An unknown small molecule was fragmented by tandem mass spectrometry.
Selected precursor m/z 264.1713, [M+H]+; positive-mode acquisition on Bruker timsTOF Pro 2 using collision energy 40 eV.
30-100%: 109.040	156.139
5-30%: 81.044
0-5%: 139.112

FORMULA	C14H21N3O2
SMILES	N1(C(=O)c2c[nH]c(C)n2)CCC2(CCOCC2)CC1
